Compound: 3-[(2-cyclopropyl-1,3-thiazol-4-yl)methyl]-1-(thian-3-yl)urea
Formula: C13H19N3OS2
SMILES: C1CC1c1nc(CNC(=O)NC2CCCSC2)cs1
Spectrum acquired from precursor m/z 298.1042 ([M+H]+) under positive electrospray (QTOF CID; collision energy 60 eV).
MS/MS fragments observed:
# above 30% of base peak
70.9958 [C3H3S+] 101.0426 [C5H9S+] 138.0377 [C7H8NS+]
# 5-30%
67.0550 [C5H7+] 68.0504 [C4H6N+]
# below 5%
65.0398 [C5H5+] 73.0115 [C3H5S+] 94.0662 [C6H8N+] 99.0269 [C5H7S+] 105.0584 111.0267 123.0135 [C6H5NS+] 137.0300 [C7H7NS+]
